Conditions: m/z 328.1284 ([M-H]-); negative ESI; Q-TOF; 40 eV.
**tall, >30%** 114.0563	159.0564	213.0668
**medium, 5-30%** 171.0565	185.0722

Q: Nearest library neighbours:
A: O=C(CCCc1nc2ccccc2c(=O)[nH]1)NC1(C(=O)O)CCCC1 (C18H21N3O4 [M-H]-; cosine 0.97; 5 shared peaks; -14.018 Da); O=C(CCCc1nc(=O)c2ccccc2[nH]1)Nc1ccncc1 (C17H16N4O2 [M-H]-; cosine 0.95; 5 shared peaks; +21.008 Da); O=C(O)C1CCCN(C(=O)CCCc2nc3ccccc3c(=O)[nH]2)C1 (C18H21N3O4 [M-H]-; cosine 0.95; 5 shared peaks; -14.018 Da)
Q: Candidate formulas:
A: C10H24FN5O2S2 (+0.4 ppm), C13H15N9O2 (+2.4 ppm), C17H19N3O4 (-5.7 ppm); 48 CHNOPSFCl formulas within 10 ppm
Q: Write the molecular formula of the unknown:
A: C17H19N3O4
Q: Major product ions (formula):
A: 213.0668 C12H9N2O2-; 185.0722 C11H9N2O-; 171.0565 C10H7N2O-; 159.0564 C9H7N2O-; 114.0563 C5H8NO2-
Q: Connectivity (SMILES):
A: O=C(O)C1CCCN1C(=O)CCCc1nc2ccccc2c(=O)[nH]1
